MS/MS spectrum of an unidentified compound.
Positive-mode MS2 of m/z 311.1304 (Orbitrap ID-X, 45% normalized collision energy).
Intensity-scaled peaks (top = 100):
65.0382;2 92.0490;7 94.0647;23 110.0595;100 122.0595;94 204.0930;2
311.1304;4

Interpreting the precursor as [M+H]+ gives M = 311.1304 - 1.0073, i.e. 310.1231 Da.
Formula: C17H15FN4O, +0.4 ppm, RDBE 12 (one of 19 candidates at 5 ppm).
Peak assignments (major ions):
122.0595 C7H8NO+, loss of C10H8FN3
110.0595 C6H8NO+, loss of C11H8FN3
94.0647 C6H8N+, loss of C11H8FN3O
92.0490 C6H6N+, loss of C11H10FN3O
Annotation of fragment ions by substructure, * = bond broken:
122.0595 *Cc1cccnc1OC
110.0595 *c1cccnc1OC
94.0647 *Cc1cccnc1*
92.0490 *Cc1cccnc1*
Everything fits COc1ncccc1CNc1ncnc(-c2ccccc2)c1F, a C17H15FN4O molecule.
